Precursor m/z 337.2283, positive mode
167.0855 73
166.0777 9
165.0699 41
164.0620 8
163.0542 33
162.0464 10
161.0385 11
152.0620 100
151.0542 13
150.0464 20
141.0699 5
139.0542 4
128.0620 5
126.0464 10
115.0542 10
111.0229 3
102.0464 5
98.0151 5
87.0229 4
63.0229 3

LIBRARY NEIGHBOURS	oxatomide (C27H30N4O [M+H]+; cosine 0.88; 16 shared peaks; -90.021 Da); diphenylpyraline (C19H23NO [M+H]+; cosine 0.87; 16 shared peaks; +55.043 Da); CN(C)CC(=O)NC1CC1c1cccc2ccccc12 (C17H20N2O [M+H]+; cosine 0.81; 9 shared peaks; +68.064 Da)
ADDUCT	[M+H]+
CANDIDATE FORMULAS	C20H33O2P (-2.4 ppm), C22H28N2O (+2.6 ppm), C16H30F2N2O3 (-4.2 ppm), C14H32N4O3S (+4.5 ppm); 9 CHNOPSFCl formulas within 5 ppm
FORMULA	C22H28N2O
SMILES	C1(C(=O)NC(C)(C)C)CCN(C(c2ccccc2)c2ccccc2)C1
INSTRUMENT	Orbitrap ID-X, MSn scans merged into one pseudo-MS2
COLLISION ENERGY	merged NCE 20/30/40/60
